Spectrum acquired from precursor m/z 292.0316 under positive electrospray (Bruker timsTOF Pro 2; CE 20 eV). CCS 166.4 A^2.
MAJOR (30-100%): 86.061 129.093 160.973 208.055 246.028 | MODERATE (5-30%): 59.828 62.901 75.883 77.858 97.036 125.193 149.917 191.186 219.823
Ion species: [M+H]+
Anyone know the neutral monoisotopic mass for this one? 291.0235
Candidate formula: C10H13NO5S2
What's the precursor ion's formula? C10H14NO5S2+
Major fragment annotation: 246.028 C9H12NO3S2+, 160.973 C5H5O2S2+, 86.061 C4H8NO+
Enter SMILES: N1(S(=O)(=O)c2ccc(C)s2)CCOCC1C(=O)O
